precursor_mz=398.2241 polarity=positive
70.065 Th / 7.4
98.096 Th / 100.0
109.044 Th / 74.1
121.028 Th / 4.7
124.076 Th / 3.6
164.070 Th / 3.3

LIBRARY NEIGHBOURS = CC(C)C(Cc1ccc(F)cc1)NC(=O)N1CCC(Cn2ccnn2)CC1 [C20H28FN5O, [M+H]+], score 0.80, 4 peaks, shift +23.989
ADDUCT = [M+H]+
NEUTRAL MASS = 397.2166
FORMULA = C23H28FN3O2
FRAGMENTS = 164.070 C9H10NO2+; 124.076 C7H10NO+; 109.044 C7H6F+; 98.096 C6H12N+; 70.065 C4H8N+
NAME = N3-[(4-FLUOROPHENYL)METHYL]-3-METHYL-N1-(2-PHENYLETHYL)PIPERIDINE-1,3-DICARBOXAMIDE
SMILES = CC1(C(=O)NCc2ccc(F)cc2)CCCN(C(=O)NCCc2ccccc2)C1
INSTRUMENT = Orbitrap ID-X
COLLISION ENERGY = NCE 60%
